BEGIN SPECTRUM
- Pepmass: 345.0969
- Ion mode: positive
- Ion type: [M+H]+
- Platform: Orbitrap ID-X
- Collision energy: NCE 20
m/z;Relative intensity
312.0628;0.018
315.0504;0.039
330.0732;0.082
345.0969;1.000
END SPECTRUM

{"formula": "C18H16O7", "fragments": "330.0732 C17H14O7+, 315.0504 C16H11O7+", "rdbe": "11", "class": "O-methylated flavonoids", "np_class": "Shikimates and Phenylpropanoids > Flavonoids", "smiles": "COc1ccc(-c2cc(=O)c3c(O)c(OC)c(O)c(OC)c3o2)cc1", "name": "Nevadensin", "reported_from": "Mentha x piperita, Limnophila geoffrayi, Ocimum americanum, Helianthus annuus, among others"}
